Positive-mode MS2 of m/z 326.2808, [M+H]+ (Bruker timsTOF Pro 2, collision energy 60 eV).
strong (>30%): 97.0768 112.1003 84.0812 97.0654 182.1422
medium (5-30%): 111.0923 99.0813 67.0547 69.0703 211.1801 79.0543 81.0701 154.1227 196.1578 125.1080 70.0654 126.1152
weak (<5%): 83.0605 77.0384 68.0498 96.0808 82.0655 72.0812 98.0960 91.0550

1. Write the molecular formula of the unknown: C18H35N3O2
2. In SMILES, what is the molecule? CC(C(=O)NC(C)(C)CC)N1CCN(CC2CCOCC2)CC1
3. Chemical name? N-(2-methylbutan-2-yl)-2-{4-[(oxan-4-yl)methyl]piperazin-1-yl}propanamide
